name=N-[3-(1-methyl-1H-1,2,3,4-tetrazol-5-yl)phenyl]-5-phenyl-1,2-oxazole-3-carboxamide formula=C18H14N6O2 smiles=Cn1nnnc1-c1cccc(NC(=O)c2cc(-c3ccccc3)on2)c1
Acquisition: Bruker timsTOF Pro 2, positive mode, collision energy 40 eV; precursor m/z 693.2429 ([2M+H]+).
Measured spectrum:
|| mz || abundance [%] ||
|| 304.1071 || 23 ||
|| 347.1259 || 100 ||
Collision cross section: 262.8
